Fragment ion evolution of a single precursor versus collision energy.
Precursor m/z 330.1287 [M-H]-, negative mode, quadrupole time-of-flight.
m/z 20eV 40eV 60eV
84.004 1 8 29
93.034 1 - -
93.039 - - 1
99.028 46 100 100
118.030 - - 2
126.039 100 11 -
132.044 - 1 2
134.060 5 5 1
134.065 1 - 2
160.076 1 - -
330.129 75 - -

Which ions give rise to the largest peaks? 126.039 C6H8NS-. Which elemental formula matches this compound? C17H21N3O2S. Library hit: 2-{4-[4-(propan-2-yl)-1,3-thiazole-5-carbonyl]piperazin-1-yl}phenol. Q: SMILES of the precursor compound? CC(C)c1ncsc1C(=O)N1CCN(c2ccccc2O)CC1.
